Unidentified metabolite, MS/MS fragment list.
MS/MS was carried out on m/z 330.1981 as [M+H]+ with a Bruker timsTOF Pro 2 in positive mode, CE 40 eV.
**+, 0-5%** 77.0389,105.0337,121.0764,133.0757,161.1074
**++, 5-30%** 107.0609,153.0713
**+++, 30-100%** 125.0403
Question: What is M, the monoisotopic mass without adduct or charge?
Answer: 329.1903
Question: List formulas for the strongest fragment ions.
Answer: 153.0713 C9H10FO+, 125.0403 C7H6FO+, 107.0609 C6H7N2+, 105.0337 C7H5O+
Question: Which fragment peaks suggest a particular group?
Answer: 77.0389 = phenyl
Question: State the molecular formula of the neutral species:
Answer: C19H24FN3O
Question: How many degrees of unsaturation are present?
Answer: 9
Question: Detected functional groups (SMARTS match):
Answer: secondary amine; aniline nitrogen; benzene ring; pyridine; piperidine; aryl fluoride
Question: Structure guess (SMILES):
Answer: CCOc1ccc(CNC2CCN(c3ccccn3)CC2)cc1F
Question: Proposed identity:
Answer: N-[(4-ethoxy-3-fluorophenyl)methyl]-1-(pyridin-2-yl)piperidin-4-amine
